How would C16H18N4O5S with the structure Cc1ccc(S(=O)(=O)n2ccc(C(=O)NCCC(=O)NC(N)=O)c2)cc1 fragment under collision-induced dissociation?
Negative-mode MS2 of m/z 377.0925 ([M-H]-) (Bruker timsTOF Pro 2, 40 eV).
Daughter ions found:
m/e          Height
-------------------------
113.035      19
156.082      69
180.078      100
199.085      12
220.042      39
246.022      12
